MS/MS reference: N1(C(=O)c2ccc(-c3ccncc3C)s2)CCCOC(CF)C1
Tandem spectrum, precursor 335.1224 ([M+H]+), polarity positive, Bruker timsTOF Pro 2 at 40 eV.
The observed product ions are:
strong (>30%): 335.123 176.053
medium (5-30%): 175.045 118.065 315.116
weak (<5%): 204.048 189.061 174.038 231.059
